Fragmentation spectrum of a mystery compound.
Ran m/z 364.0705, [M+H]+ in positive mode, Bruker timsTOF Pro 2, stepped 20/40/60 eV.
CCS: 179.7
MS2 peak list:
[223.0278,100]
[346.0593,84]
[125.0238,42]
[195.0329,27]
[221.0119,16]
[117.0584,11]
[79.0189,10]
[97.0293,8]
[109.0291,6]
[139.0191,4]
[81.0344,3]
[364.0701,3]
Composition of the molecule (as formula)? C16H14ClN3O5
Structure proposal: O=C(O)c1ccc(CNC(=O)c2cc(N3CCNC3=O)ccc2Cl)o1
